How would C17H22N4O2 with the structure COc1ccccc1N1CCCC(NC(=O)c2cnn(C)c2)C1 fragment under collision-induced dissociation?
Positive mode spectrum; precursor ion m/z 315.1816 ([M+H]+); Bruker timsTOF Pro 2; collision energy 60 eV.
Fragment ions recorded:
109.040[100] C5H5N2O+,
119.036[11],
120.044[14] C7H6NO+,
130.065[15] C9H8N+,
146.060[14] C9H8NO+,
147.068[16] C7H7N4+,
160.076[17] C10H10NO+,
174.092[24] C11H12NO+
